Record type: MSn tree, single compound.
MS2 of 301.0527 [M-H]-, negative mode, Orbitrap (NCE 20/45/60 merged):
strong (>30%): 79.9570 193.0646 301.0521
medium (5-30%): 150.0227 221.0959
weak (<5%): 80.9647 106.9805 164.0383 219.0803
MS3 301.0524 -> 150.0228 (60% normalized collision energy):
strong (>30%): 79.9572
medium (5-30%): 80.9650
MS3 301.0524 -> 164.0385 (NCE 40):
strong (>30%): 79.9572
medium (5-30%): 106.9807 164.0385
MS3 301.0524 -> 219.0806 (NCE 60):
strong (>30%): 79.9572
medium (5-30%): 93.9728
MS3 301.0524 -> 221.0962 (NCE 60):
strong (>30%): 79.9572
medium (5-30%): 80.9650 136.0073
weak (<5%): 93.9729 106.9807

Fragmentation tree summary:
C8H17N2O6S2- -(C4H9NO3S)-> C4H8NO3S-
C8H17N2O6S2- -(C3H7NO3S)-> C5H10NO3S-
C8H17N2O6S2- -(H2O3S)-> C8H15N2O3S-
C8H17N2O6S2- -(O3S)-> C8H17N2O3S-
{"formula": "C8H18N2O6S2", "smiles": "C(CN1CCN(CCS(=O)(=O)O)CC1)S(=O)(=O)O", "name": "PIPES"}
